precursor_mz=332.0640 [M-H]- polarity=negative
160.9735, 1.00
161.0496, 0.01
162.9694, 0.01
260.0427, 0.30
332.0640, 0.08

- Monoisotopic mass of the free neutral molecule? 333.0705
- Formulas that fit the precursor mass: C13H19NO5S2 (+2.4 ppm), C15H16N3O2PS (+3.6 ppm), C16H10F3N3O2 (-3.7 ppm), C9H12F5N5OS (+9.0 ppm); 82 CHNOPSFCl formulas within 10 ppm
- Formula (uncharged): C13H19NO5S2
- Assign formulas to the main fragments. 260.0427 C10H14NO3S2-; 160.9735 C5H5O2S2-
- Give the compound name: 3-[1-(5-methanesulfonylthiophen-2-yl)-N-(2-methylpropyl)formamido]propanoic acid
- Putative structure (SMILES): c1(S(C)(=O)=O)ccc(C(=O)N(CCC(=O)O)CC(C)C)s1
- Which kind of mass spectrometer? Bruker timsTOF Pro 2
- Energy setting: 20 eV
- CCS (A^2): 177.1
